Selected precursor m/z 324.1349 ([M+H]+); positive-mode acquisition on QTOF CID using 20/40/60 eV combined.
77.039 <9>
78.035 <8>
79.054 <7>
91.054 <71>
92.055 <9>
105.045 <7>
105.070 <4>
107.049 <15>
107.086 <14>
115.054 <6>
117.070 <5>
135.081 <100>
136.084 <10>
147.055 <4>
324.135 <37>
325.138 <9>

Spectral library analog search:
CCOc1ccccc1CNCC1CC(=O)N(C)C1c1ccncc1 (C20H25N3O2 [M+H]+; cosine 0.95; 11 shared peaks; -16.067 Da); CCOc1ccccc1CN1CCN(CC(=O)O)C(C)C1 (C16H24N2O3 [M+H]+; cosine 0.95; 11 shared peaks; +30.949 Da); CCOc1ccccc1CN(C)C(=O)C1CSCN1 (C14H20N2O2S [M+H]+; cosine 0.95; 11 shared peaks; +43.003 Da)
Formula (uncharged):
C18H17N3O3
Major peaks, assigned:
135.081 C9H11O+, 115.054 C9H7+, 107.086 C8H11+, 107.049 C7H7O+, 91.054 C7H7+, 79.054 C6H7+, 78.035 C5H4N+, 77.039 C6H5+
Resolved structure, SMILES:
CCOc1ccccc1CNC(=O)c1cc(-c2ccccn2)no1
